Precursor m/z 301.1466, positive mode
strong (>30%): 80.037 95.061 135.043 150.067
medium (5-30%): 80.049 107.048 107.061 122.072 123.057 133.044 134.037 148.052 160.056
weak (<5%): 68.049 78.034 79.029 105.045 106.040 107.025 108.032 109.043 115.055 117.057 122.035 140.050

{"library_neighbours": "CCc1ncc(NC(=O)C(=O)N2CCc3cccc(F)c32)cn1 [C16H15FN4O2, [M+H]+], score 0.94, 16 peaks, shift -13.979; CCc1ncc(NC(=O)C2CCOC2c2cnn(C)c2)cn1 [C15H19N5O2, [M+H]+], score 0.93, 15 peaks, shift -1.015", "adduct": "[M+H]+", "candidate_formulas": "C8H19ClF2N8 (+1.3 ppm), C16H17FN4O (+2.3 ppm), C10H19F3N4O3 (-5.3 ppm), C11H17F5N4 (+6.6 ppm); 33 CHNOPSFCl formulas within 10 ppm", "formula": "C16H17FN4O", "rdbe": "10", "groups": "urea; benzene ring; pyrimidine; aryl fluoride", "smiles": "CCc1ncc(NC(=O)N2CCc3ccc(F)cc3C2)cn1", "instrument": "Bruker timsTOF Pro 2", "collision_energy": "60 eV", "ccs": "177.5"}
